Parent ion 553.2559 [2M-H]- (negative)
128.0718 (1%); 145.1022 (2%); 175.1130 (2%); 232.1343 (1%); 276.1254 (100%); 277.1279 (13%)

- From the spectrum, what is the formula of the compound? C15H19NO4
- What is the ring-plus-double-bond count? 7
- Notes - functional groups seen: carboxylic acid; amide; benzene ring
- 2D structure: Cc1ccccc1C1(C(=O)NCC(=O)O)CCOCC1
- Common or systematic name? 2-{[4-(2-methylphenyl)oxan-4-yl]formamido}acetic acid
- Which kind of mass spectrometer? Bruker timsTOF Pro 2
- Which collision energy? 20/40/60 eV combined
- Collision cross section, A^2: 227.4
